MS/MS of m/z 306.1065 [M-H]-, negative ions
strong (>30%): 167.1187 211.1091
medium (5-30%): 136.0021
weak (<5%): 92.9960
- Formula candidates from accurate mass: C17H19ClFNO (-0.5 ppm), C12H16F3N3O3 (-2.0 ppm), C18H14FN3O (+5.5 ppm), C12H19F2N3O2S (-9.2 ppm); 38 CHNOPSFCl formulas within 10 ppm
- State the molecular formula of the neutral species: C12H16F3N3O3
- State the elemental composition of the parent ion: C12H15F3N3O3-
- Major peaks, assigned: 136.0021 C4HF3NO-
- Output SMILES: CC1COCCN1CCNC(=O)c1conc1C(F)(F)F
- Instrument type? Bruker timsTOF Pro 2
- Which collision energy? stepped 20/40/60 eV
- Collision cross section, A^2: 174.5
